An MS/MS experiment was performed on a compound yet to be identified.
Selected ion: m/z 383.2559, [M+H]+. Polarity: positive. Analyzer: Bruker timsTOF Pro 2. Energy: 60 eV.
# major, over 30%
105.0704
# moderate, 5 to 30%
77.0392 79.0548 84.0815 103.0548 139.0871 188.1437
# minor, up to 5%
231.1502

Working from [M+H]+: M = 383.2559 - 1.0073 = 382.2486 Da.
Tolerance 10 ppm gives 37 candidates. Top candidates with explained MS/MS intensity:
C21H30N6O +1.3 ppm, 100%
C18H31FN6O2 -1.6 ppm, 100%
C19H35N4O2P -3.0 ppm, 100%
Fragment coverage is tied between C21H30N6O and C18H31FN6O2; the assignment is C21H30N6O (+1.3 ppm, RDBE 10).
Breaking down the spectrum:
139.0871 C7H11N2O+, loss of C14H20N4
105.0704 C8H9+, loss of C13H22N6O
103.0548 C8H7+, loss of C13H24N6O
79.0548 C6H7+, loss of C15H24N6O
77.0392 C6H5+, loss of C15H26N6O; phenyl
Suggested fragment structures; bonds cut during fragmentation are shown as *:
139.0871 *CN1CCC(NC(*)=O)CC1
105.0704 *CCc1ccccc1
103.0548 *CCc1ccccc1
79.0548 *c1ccccc1
So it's O=C(NC1CCN(CCc2ccccc2)CC1)N1CCCC(n2cncn2)C1, which fits C21H30N6O.
